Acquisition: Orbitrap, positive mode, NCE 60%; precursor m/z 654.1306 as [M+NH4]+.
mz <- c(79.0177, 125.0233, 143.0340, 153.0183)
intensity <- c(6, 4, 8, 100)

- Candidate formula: C27H24O18
- Compound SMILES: O=C(OCC1OC(OC(=O)c2cc(O)c(O)c(O)c2)C(OC(=O)c2cc(O)c(O)c(O)c2)C(O)C1O)c1cc(O)c(O)c(O)c1
- Putative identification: 1,2,6-Trigalloylglucose
- Natural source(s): Punica granatum, Juglans mandshurica and others
